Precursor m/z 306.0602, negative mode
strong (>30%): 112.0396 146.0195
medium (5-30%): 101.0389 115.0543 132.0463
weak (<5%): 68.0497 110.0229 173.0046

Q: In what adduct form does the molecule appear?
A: [M-H]-
Q: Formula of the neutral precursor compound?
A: C15H14FNO3S
Q: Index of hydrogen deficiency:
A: 9
Q: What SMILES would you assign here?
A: O=C(Cc1csc2ccccc12)N1CCC(F)(C(=O)O)C1
Q: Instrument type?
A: Bruker timsTOF Pro 2
Q: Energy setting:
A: 60 eV
Q: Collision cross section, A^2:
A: 175.2
